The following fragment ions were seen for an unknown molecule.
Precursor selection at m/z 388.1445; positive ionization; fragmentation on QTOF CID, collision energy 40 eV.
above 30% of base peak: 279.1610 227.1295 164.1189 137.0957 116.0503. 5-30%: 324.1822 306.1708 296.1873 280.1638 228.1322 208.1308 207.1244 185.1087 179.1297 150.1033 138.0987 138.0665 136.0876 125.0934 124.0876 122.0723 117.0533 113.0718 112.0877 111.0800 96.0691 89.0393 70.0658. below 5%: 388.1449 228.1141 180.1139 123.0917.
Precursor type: [M+H]+
Provide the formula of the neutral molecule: C18H21N5O3S
Canonical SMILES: c1ccc(C#N)cc1CS(=O)(=O)NC1CCCN(c2cc(C)nn2C)C1=O
